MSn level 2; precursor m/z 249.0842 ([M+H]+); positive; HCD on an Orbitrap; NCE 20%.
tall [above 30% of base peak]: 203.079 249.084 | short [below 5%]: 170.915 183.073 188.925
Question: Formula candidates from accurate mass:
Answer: C15H14ClF (+0.5 ppm), C10H11F3N2O2 (-1.4 ppm), C8H16N4OS2 (+1.5 ppm), C12H15ClF2O (-4.1 ppm); 9 CHNOPSFCl formulas within 5 ppm
Question: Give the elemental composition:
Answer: C10H11F3N2O2
Question: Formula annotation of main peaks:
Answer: 203.079 C9H10F3N2+
Question: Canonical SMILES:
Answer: FC(F)(F)c1cc(C2CC2)n(C(C)C(=O)O)n1
